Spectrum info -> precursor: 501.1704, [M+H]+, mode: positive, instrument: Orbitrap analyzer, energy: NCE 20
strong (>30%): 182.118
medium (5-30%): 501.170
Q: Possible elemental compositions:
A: C13H31F2N6O8PS (+0.3 ppm), C25H26ClFN4O4 (+0.9 ppm), C15H26F2N8O7S (+3.6 ppm), C19H28ClF3N4O6 (-3.6 ppm), C25H26ClF5N2O (-4.5 ppm); 213 CHNOPSFCl formulas within 5 ppm
Q: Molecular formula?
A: C25H26ClFN4O4
Q: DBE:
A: 14
Q: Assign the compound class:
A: Organoheterocyclic compounds > Diazanaphthalenes > Benzodiazines
Q: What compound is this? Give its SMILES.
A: COc1cc2ncnc(Nc3ccc(F)c(Cl)c3)c2cc1OCCN1CC2(CC2)C2(C1)OCCO2
Q: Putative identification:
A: Simotinib
